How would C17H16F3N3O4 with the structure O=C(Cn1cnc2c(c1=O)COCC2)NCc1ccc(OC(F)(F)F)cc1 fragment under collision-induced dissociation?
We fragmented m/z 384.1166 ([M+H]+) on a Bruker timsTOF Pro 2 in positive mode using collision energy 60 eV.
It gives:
[96.0446, 67]
[109.0454, 139]
[123.0557, 438] "C6H7N2O+"
[135.0558, 26] "C7H7N2O+"
[153.0664, 96] "C7H9N2O2+"
[175.0371, 1000] "C8H6F3O+"
Collision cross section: 191.7
